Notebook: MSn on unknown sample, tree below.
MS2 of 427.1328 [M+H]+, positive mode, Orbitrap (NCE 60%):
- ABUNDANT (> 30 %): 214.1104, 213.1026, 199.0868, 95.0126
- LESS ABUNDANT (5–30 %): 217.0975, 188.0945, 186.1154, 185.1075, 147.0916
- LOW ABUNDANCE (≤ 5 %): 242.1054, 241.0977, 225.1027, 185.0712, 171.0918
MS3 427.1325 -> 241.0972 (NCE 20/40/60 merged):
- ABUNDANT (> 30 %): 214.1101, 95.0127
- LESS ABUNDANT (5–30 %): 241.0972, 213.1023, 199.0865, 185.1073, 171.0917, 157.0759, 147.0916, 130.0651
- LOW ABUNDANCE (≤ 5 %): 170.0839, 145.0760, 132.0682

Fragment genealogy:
C22H23N2O5S+ -(C8H10O3S)-> C14H13N2O2+
Question: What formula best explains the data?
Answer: C22H22N2O5S
Question: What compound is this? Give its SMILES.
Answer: COc1ccc(C)cc1S(=O)(=O)Nc1ccc2c(c1)N(C(=O)c1ccco1)CCC2
